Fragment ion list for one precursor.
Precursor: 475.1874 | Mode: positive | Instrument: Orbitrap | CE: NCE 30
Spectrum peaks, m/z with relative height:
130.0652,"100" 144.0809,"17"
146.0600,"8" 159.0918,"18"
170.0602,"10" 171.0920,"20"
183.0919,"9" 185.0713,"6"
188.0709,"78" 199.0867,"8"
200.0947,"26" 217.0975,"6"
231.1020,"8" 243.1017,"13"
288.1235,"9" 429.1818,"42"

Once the [M+H]+ adduct is accounted for, M = 475.1874 - 1.0073 = 474.1801 Da.
We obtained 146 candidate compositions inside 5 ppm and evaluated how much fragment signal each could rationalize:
C24H27FN2O7 -0.2 ppm, 100%
C22H29F3N2O4S +0.2 ppm, 100%
C20H32ClN4O5P +0.5 ppm, 100%
C20H26N8O4S +0.7 ppm, 100%
C27H26N2O6 +2.2 ppm, 100%
Equal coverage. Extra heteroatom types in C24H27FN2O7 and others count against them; C27H26N2O6 stands (+2.2 ppm, RDBE 16).
Breaking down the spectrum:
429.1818 C26H25N2O4+, loss of formic acid (or H2O + CO) (CH2O2)
200.0947 C12H12N2O+, loss of C15H15O5
188.0709 C11H10NO2+, loss of C16H17NO4
171.0920 C11H11N2+, loss of C16H16O6
130.0652 C9H8N+, loss of C18H19NO6; indolylmethyl (quinolinium)
Fragment-to-structure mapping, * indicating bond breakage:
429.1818 *C(Cc1c[nH]c2ccccc12)NC(=O)COc1ccc2c3c(c(=O)oc2c1C)CCCC3
200.0947 *CC(=O)NC(*)Cc1c[nH]c2ccccc12
188.0709 *C(Cc1c[nH]c2ccccc12)C(=O)O
130.0652 *Cc1c[nH]c2ccccc12
Identity: EiM07-17243, C27H26N2O6, structure Cc1c(OCC(=O)NC(Cc2c[nH]c3ccccc23)C(=O)O)ccc2c3c(c(=O)oc12)CCCC3.
